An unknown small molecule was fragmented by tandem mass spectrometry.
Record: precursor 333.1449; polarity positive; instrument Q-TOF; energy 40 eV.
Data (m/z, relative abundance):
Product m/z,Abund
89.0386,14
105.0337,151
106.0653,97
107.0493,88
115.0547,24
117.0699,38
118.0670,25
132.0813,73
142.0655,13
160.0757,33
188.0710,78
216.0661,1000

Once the [M+H]+ adduct is accounted for, M = 333.1449 - 1.0073 = 332.1376 Da.
My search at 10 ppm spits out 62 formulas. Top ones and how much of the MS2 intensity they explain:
C10H20N8O3S -0.9 ppm, 99%
C17H20N2O5 +1.2 ppm, 100%
C15H17FN6O2 -6.3 ppm, 100%
Rather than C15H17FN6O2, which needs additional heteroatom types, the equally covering C17H20N2O5 is selected (+1.2 ppm, RDBE 9).
Given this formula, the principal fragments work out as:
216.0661 C12H10NO3+, loss of C5H11NO2
188.0710 C11H10NO2+, loss of C6H11NO3
107.0493 C7H7O+, loss of C10H14N2O4
106.0653 C7H8N+, loss of C10H13NO5
105.0337 C7H5O+, loss of C10H16N2O4; benzoyl
Proposed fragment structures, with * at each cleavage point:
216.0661 *C(=O)c1ccc(CN2C(=O)CCC2=O)cc1
188.0710 *c1ccc(CN2C(=O)CCC2=O)cc1
107.0493 *C(=O)c1ccc(*)cc1
105.0337 *C(=O)c1ccc(*)cc1
Hence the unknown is CCOC(=O)C(C)NC(=O)c1ccc(CN2C(=O)CCC2=O)cc1, corresponding to C17H20N2O5.
